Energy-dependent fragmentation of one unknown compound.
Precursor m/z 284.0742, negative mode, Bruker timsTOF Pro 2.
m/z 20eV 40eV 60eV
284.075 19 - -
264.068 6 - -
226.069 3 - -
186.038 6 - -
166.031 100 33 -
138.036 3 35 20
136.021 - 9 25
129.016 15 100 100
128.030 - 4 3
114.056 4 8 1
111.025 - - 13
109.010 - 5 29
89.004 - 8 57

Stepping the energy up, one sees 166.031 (C8H5FNO2-) lose its lead to 129.016 (C6H3F2O-).
ADDUCT: [M-H]-
FRAGMENTS: 166.031 C8H5FNO2-, 138.036 C7H5FNO-, 136.021 C7H3FNO-, 129.016 C6H3F2O-, 111.025 C6H4FO-, 109.010 C6H2FO-
FORMULA: C13H13F2NO4
SMILES: O=C(COc1ccc(F)cc1F)NC1CC(C(=O)O)C1
